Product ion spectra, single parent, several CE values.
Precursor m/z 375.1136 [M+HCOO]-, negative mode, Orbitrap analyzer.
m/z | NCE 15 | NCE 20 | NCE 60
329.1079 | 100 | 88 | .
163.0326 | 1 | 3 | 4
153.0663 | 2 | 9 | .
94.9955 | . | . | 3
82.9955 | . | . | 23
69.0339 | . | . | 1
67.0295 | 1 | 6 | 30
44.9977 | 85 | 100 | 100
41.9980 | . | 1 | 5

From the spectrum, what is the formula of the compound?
C16H18N4O2S
Annotation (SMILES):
Cc1noc(C)c1CC(=O)NCC(c1cccs1)n1cccn1
